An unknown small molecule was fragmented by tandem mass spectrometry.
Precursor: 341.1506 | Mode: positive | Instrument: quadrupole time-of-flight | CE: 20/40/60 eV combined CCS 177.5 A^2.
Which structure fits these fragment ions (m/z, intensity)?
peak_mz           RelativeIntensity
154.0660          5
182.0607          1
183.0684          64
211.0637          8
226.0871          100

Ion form [M+H]+; neutral M computed as 341.1506 - 1.0073 = 340.1433.
Searched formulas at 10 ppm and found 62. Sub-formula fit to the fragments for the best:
C17H25FN2S2 -2.9 ppm, 97%
C19H20N2O4 +3.0 ppm, 100%
C17H17FN6O -4.3 ppm, 100%
C14H26FO6P -5.2 ppm, 100%
C13H21N6O3P +6.0 ppm, 99%
Coverage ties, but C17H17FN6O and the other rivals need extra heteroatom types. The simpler C19H20N2O4 is right (+3.0 ppm; RDBE 11).
Observed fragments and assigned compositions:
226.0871 C14H12NO2+, loss of C5H9NO2
211.0637 C13H9NO2+, loss of C6H12NO2
183.0684 C12H9NO+, loss of C7H12NO3
154.0660 C11H8N+, loss of C8H13NO4
Annotated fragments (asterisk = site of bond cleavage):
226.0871 *C(=O)c1ccccc1Nc1cccc(OC)c1
211.0637 *Oc1cccc(Nc2ccccc2C(*)=O)c1
183.0684 *Oc1cccc(Nc2ccccc2*)c1
Spectrum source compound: COc1cccc(Nc2ccccc2C(=O)N2CCC(C(=O)O)C2)c1, C19H20N2O4.
